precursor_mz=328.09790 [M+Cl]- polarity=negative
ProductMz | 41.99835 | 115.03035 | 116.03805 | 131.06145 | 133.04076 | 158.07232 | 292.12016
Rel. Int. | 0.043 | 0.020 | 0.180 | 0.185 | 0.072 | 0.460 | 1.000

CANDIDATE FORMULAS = C8H17ClFN9 (+1.9 ppm), C16H15N5O (+2.9 ppm), C8H16F5N5O (+3.4 ppm), C12H23NO5S (-4.1 ppm), C8H19F4N5S (-4.2 ppm); 13 CHNOPSFCl formulas within 5 ppm
FORMULA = C16H15N5O
SMILES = Cc1cc(NC(=O)c2cncc(-c3cnn(C)c3)c2)ccn1
INSTRUMENT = Orbitrap ID-X, MSn scans merged into one pseudo-MS2
COLLISION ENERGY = stepped or merged NCE 15/20/40/60
